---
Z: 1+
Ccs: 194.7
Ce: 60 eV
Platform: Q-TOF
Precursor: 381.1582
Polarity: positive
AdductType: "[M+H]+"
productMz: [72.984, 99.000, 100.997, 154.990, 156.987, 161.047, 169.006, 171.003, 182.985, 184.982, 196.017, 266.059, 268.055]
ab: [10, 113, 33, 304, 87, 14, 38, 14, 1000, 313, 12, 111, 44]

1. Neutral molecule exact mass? 380.1503
2. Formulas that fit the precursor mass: C19H25ClN2O4 (+1.7 ppm), C25H20N2O2 (-4.1 ppm), C20H26ClFN2S (+5.3 ppm); 105 CHNOPSFCl formulas within 10 ppm
3. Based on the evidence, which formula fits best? C19H25ClN2O4
4. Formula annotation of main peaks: 266.059 C13H13ClNO3+, 182.985 C8H4ClO3+, 169.006 C8H6ClO2+, 154.990 C7H4ClO2+, 99.000 C5H4Cl+
5. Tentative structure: CC1CN(CC2CCCN2C(=O)c2cc(Cl)c3c(c2)OCO3)CC(C)O1
